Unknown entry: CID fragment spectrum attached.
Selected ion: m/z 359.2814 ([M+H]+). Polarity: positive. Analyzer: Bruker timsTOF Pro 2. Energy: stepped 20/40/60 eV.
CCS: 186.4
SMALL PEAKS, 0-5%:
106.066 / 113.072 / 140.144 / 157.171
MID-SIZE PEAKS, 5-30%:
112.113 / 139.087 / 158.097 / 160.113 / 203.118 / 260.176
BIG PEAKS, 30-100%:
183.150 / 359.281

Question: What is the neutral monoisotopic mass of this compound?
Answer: 358.2733
Question: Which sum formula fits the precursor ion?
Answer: C21H35N4O+
Question: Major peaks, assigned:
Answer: 203.118 C12H15N2O+; 183.150 C10H19N2O+; 158.097 C11H12N+
Question: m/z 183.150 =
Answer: C10H19N2O+
Question: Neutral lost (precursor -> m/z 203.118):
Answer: C9H20N2
Question: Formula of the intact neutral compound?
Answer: C21H34N4O
Question: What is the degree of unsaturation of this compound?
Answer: 7
Question: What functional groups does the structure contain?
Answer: tertiary amine; aniline nitrogen; urea; benzene ring; piperidine; pyrrolidine
Question: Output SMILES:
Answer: C1CN(CCCNC(=O)NCC2CCN(c3ccccc3)C2)CCC1C
